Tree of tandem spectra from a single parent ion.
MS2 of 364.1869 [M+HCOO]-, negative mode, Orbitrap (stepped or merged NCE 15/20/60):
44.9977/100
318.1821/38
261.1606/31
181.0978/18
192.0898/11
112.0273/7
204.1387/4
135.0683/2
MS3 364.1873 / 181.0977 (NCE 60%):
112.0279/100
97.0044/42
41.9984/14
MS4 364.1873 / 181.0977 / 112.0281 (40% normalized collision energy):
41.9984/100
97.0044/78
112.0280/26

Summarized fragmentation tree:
C18H26N3O5-, minus C9H13NO3 gives C9H13N2O2-, minus C5H9 gives C4H4N2O2-
1. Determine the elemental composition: C17H25N3O3
2. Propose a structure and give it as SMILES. O=C(CN(CC1CCC1)C(=O)c1cc(CC)c(=O)n(C)c1)NC
